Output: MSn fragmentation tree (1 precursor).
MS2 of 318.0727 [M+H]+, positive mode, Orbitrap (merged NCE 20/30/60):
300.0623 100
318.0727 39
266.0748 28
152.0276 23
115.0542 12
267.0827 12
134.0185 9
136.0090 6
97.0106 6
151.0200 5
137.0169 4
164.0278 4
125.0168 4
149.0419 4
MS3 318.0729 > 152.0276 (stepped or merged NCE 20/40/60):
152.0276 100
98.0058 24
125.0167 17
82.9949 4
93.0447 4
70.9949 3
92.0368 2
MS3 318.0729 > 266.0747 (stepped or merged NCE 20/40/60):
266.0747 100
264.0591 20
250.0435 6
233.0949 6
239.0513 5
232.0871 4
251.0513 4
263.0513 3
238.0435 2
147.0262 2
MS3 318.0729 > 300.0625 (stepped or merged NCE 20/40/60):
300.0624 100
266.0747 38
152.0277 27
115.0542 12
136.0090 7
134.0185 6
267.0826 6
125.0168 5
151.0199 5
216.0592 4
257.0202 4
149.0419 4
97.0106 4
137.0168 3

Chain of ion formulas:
C15H16N3OS2+ -(C9H10OS)-> C6H6N3S+
C15H16N3OS2+ -(H4OS)-> C15H12N3S+
C15H16N3OS2+ -(H2O)-> C15H14N3S2+
{"formula": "C15H15N3OS2", "smiles": "OC(CNc1nc2cnccc2s1)(c1cccs1)C1CC1"}
